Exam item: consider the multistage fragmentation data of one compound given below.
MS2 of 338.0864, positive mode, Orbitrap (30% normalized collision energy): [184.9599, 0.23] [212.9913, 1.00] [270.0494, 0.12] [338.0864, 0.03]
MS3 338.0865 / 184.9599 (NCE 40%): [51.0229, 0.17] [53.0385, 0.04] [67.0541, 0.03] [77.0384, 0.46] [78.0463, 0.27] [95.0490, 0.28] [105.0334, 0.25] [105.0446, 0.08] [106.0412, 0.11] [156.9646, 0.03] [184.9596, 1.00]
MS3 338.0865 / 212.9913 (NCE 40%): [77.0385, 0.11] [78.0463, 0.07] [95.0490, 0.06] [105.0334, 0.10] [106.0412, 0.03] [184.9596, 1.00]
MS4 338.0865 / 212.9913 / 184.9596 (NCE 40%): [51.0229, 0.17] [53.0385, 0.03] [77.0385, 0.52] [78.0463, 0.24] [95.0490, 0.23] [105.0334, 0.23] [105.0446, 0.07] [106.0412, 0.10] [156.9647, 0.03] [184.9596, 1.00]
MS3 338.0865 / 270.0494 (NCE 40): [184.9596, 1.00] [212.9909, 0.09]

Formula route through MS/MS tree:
C15H21BrN3O+, minus C8H15N3 gives C7H6BrO+
C15H21BrN3O+, minus C6H11N3 gives C9H10BrO+, minus C2H4 gives C7H6BrO+
C15H21BrN3O+, minus C3H4N2 gives C12H17BrNO+
- Which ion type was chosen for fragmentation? [M+H]+
- What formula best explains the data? C15H20BrN3O
- Any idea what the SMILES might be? CCOc1ccc(CNCCCn2ccnc2)cc1Br
